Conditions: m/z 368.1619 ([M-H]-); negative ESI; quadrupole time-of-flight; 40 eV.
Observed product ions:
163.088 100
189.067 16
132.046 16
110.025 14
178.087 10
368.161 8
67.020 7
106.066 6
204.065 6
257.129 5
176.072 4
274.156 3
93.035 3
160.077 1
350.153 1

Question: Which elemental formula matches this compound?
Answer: C20H23N3O4
Question: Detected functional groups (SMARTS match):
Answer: amide; benzene ring; piperidine; furan
Question: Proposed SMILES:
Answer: CNC(=O)c1ccc(C)c(NC(=O)C2CCN(C(=O)c3ccoc3)CC2)c1
Question: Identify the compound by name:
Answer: 1-(furan-3-carbonyl)-N-[2-methyl-5-(methylcarbamoyl)phenyl]piperidine-4-carboxamide
